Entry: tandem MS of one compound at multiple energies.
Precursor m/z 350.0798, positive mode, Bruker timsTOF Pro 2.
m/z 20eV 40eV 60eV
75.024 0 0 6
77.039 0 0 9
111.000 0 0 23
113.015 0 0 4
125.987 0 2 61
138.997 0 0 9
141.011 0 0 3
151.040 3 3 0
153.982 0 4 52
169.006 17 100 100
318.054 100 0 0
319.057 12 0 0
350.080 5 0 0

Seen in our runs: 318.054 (C16H13ClNO4+) tops the low-energy scan, 169.006 (C8H6ClO2+) tops the high-energy scan.
1. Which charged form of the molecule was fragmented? [M+H]+
2. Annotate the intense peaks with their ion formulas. 318.054 C16H13ClNO4+; 169.006 C8H6ClO2+; 153.982 C7H3ClO2+; 125.987 C6H3ClO+; 111.000 C6H4Cl+
3. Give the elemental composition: C17H16ClNO5
4. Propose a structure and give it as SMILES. COC(=O)c1ccc(NC(=O)c2c(Cl)cccc2OC)cc1OC
5. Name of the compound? methyl 4-(2-chloro-6-methoxybenzamido)-2-methoxybenzoate
